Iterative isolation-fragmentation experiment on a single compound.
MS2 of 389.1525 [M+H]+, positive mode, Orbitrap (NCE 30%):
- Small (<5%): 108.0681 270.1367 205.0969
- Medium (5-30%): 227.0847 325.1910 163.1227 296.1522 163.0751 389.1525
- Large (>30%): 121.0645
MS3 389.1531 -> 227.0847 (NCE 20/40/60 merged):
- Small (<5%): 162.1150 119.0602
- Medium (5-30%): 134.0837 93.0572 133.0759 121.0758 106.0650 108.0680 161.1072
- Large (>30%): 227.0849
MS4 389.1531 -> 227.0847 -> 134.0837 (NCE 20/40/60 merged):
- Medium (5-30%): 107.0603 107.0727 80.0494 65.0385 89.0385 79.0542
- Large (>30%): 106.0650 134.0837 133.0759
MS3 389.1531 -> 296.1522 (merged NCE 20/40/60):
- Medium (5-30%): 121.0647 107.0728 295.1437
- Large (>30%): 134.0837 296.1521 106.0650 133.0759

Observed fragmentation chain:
C20H25N2O4S+ -(C10H10O2)-> C10H15N2O2S+ -(C2H5O2S)-> C8H10N2+
C20H25N2O4S+ -(C2H5O2S)-> C18H20N2O2+
MolecularFormula: C20H24N2O4S. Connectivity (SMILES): COc1ccc(CCC(=O)Nc2ccc(N3CCCCS3(=O)=O)cc2)cc1.
